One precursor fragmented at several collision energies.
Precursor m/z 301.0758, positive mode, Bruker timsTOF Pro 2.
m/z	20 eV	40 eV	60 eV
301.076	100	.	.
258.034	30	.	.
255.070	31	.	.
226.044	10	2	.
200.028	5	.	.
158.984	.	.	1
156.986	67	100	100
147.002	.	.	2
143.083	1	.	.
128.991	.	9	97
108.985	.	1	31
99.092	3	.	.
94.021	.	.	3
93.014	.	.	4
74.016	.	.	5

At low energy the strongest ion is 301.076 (C13H15ClFN2O3+), but at high energy 156.986 (C7H3ClFO+) outgrows it.
Adduct	[M+H]+
Fragments	258.034 C11H10ClFNO3+, 255.070 C12H13ClFN2O+, 226.044 C11H10ClFNO+, 156.986 C7H3ClFO+, 128.991 C6H3ClF+
Formula	C13H14ClFN2O3
Smiles	O=C(O)CN1CCN(C(=O)c2c(F)cccc2Cl)CC1
